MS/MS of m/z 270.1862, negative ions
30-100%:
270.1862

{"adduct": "[M-H]-", "formula": "C18H25NO", "instrument": "Orbitrap ID-X", "collision_energy": "20% (normalized)"}
